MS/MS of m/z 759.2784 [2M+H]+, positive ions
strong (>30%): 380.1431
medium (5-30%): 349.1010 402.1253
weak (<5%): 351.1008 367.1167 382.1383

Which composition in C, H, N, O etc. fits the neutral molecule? C21H21N3O2S
Instrument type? Bruker timsTOF Pro 2
Which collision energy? 40 eV
Collision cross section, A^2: 261.0
